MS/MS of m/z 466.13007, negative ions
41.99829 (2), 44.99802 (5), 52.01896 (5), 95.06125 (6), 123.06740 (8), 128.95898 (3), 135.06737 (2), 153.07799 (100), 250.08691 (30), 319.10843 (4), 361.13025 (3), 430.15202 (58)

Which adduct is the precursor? [M+Cl]-. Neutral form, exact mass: 431.1594. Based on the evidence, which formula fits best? C23H21N5O4. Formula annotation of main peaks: 430.15202 C23H20N5O4-; 153.07799 C6H9N4O-; 123.06740 C5H7N4-. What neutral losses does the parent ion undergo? ClH (hydrogen chloride) to 430.15202. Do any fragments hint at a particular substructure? 41.99829 = cyanate. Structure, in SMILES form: c1c(C#Cc2cccc(C(=O)OC)c2)cccc1NC(=O)N1CCn2nnc(CO)c2C1. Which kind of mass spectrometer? Orbitrap ID-X, MSn scans merged into one pseudo-MS2. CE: stepped or merged NCE 15/20/40/60.
